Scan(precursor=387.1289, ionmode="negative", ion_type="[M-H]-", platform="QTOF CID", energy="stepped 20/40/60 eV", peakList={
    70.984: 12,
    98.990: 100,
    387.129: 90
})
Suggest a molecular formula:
C22H20N4OS
Formula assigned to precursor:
C22H19N4OS-
Which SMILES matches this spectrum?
S(Cc1ccc(C(=O)N(C)Cc2ccc3ccccc3c2)cc1)c1nnc[nH]1
